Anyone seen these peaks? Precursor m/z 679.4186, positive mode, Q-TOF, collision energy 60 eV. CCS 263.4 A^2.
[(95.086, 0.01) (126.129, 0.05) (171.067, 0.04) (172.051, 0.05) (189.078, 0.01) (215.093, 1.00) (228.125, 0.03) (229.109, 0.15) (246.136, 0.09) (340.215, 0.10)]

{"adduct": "[2M+H]+", "formula": "C19H25N5O", "precursor_ion": "C38H51N10O2+", "fragments": "340.215 C19H26N5O+; 246.136 C12H16N5O+; 229.109 C12H13N4O+; 215.093 C11H11N4O+; 126.129 C8H16N+", "smiles": "CN1CCN(C(=O)c2ncn(-c3ccccc3)n2)C2(CCCCC2)C1"}
